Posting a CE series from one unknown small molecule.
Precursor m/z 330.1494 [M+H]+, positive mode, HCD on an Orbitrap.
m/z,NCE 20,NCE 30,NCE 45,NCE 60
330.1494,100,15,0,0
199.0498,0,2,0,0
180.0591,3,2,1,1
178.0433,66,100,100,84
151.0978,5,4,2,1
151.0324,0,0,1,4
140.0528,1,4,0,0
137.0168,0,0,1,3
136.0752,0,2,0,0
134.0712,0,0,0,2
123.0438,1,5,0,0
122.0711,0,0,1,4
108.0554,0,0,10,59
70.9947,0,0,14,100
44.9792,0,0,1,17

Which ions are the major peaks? 178.0433 C8H8N3S+, 108.0554 C5H6N3+. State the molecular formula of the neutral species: C15H19N7S. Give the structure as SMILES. Cn1ccc(-c2nc(CN3CCC(c4ncn[nH]4)CC3)cs2)n1.
